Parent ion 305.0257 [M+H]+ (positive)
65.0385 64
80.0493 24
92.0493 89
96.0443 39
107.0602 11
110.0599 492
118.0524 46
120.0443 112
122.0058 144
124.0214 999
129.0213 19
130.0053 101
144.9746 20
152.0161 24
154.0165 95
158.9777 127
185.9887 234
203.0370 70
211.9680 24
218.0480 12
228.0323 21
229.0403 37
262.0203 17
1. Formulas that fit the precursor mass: C13H9ClN4OS (-0.4 ppm), C16H10F2S2 (-2.5 ppm), C12H7F3O6 (-3.5 ppm), C10H6F6O4 (+4.6 ppm); 39 CHNOPSFCl formulas within 5 ppm
2. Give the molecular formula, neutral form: C13H9ClN4OS
3. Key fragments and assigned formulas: 185.9887 C6H5ClN3S+; 154.0165 C6H5ClN3+; 124.0214 C6H6NS+; 122.0058 C6H4NS+; 92.0493 C6H6N+
4. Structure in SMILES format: O=c1nc(SCc2ccccn2)nc2ccc(Cl)cn12
5. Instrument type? Orbitrap ID-X
6. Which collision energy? 60% (normalized)
